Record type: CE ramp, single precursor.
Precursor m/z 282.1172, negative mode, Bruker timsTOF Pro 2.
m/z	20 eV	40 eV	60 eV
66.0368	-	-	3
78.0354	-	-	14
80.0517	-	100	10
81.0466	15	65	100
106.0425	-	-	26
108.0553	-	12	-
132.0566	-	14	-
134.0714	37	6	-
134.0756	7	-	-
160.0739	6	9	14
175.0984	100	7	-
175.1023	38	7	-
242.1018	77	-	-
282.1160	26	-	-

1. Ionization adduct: [M-H]-
2. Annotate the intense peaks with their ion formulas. 175.0984 C9H11N4-, 134.0714 C7H8N3-, 132.0566 C7H6N3-, 108.0553 C5H6N3-, 78.0354 C5H4N-
3. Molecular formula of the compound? C12H15F2N5O
4. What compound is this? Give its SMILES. Cc1nccn1-c1c(C(=O)NCC(F)F)c(C)nn1C
5. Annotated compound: N-(2,2-difluoroethyl)-1,3-dimethyl-5-(2-methyl-1H-imidazol-1-yl)-1H-pyrazole-4-carboxamide
